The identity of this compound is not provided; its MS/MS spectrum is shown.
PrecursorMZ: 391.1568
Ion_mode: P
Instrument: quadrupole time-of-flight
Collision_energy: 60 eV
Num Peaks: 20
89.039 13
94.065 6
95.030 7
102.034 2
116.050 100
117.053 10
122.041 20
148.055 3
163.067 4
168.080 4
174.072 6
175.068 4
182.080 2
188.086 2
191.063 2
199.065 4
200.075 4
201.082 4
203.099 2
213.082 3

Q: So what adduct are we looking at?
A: [M+H]+
Q: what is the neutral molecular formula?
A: C22H19FN4O2
Q: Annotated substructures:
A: amide, nitrile, benzene ring, pyrazole, aryl fluoride
Q: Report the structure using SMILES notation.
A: N#Cc1cccc(CNC(=O)C2CCOC2c2cnn(-c3ccccc3F)c2)c1
